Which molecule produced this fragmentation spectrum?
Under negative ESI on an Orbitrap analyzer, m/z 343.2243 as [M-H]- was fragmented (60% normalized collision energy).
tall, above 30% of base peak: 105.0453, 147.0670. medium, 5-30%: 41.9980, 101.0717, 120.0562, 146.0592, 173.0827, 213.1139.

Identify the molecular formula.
C18H28N6O
Write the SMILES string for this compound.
CCN(CC)CC(=O)NCC1CC(Nc2ncnc3cc(C)[nH]c23)C1
